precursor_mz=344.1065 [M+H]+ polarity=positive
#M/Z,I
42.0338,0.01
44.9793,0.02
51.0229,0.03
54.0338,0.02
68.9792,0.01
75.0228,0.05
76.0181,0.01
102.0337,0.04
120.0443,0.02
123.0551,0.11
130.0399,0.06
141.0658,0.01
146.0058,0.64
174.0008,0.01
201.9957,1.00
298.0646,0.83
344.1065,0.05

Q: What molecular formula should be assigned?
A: C17H17N3O3S
Q: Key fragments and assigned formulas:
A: 298.0646 C15H12N3O2S+, 201.9957 C10H4NO2S+, 146.0058 C8H4NS+, 123.0551 C6H7N2O+
Q: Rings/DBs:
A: 11
Q: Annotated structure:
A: CCOC(=O)c1c(NC(=O)c2c(C)cnn2C)sc2ccccc12
Q: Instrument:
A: Orbitrap ID-X, MSn scans merged into one pseudo-MS2
Q: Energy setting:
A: merged NCE 20/30/40/60
